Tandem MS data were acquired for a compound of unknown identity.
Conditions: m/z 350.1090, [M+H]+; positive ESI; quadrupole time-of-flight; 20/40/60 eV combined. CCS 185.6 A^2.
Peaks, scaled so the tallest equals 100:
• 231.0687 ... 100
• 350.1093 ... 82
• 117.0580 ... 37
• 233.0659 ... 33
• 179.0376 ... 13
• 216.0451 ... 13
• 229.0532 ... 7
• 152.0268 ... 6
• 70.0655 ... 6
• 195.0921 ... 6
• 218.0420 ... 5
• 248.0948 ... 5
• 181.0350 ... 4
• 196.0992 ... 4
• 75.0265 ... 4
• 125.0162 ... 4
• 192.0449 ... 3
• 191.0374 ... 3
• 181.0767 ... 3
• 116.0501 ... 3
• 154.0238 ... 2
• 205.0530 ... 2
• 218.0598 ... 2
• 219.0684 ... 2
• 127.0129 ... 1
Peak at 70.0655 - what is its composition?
C4H8N+
Name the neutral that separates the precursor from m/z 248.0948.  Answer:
C4H6OS
Which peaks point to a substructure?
70.0655 = pyrrolinium (proline/pyrrolidine immonium)
Formula:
C17H20ClN3OS
Identify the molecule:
1-{2-[4-(4-chlorophenyl)-1H-imidazol-2-yl]pyrrolidin-1-yl}-2-(methylsulfanyl)propan-1-one
Canonical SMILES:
CSC(C)C(=O)N1CCCC1c1nc(-c2ccc(Cl)cc2)c[nH]1
